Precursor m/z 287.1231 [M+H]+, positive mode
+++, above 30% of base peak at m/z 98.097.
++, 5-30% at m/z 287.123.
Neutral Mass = 286.1151
Formula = C13H19FN2O2S
Smiles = CN(C1CCCNCC1)S(=O)(=O)c1cccc(F)c1
Instrument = Bruker timsTOF Pro 2
Collision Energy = 20 eV
Ccs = 161.8
